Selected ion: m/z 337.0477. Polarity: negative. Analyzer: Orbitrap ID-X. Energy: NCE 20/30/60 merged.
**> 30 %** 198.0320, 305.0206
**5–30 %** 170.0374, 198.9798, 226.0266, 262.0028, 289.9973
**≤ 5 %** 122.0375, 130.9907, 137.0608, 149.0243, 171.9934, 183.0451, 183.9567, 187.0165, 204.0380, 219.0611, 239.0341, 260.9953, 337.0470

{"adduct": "[M-H]-", "formula": "C16H15ClO6", "name": "Griseophenone B", "smiles": "COc1cc(O)c(C(=O)c2c(C)cc(O)cc2OC)c(O)c1Cl", "reported_from": "Penicillium concentricum, Penicillium canescens"}
